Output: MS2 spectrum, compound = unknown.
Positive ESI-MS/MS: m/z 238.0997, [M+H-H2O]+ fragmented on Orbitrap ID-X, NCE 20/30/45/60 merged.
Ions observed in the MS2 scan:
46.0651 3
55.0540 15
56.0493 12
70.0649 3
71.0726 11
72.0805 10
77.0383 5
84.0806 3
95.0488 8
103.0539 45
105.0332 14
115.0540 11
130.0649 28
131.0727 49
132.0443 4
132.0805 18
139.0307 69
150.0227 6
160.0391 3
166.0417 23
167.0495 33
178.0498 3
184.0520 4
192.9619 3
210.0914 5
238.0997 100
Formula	C13H18ClNO2
Smiles	CC1NC(C)(C)COC1(O)c1cccc(Cl)c1
Name	Radafaxine
